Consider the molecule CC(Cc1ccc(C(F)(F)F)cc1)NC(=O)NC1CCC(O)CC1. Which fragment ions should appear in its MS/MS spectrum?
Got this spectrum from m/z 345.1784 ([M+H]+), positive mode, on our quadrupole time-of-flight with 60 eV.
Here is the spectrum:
30-100% | 159.0423 [C8H6F3+]
5-30% | 79.0546 [C6H7+] 81.0700 [C6H9+] 109.0452 [C7H6F+] 167.0672 [C10H9F2+]
0-5% | 77.0392 119.0299 139.0355 [C8H5F2+]
Collision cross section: 179.2
